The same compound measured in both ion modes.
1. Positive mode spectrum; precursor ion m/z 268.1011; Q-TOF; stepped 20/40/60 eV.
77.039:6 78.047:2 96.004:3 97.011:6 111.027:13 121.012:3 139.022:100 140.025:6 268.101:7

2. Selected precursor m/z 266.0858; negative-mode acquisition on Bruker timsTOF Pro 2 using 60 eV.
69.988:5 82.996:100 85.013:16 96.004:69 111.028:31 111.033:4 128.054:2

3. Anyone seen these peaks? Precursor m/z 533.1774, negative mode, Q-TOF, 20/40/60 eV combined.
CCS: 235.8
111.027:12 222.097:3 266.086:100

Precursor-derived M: 267.0938 from 268.1011 as [M+H]+, 267.0931 from 266.0858 as [M-H]-, 267.0923 from 533.1774 as [2M-H]-.
{"formula": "C13H17NO3S", "fragments": "from the [M-H]- precursor, 111.033 C5H5NO2-; 111.028 C6H7S-; 96.004 C5H4S-; 85.013 C4H5S-; 82.996 C4H3S-", "smiles": "O=C(c1sccc1CC)N1CCC(C(=O)O)CC1", "name": "1-(3-ethylthiophene-2-carbonyl)piperidine-4-carboxylic acid"}
